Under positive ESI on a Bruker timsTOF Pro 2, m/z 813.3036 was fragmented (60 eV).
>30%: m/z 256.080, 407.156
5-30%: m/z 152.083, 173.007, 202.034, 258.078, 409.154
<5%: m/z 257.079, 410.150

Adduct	[2M+H]+
Formula	C19H23FN4O3S
Smiles	C1(n2ncc(N3CCC3)cc2=O)CCCN(S(=O)(=O)c2ccc(C)cc2F)C1
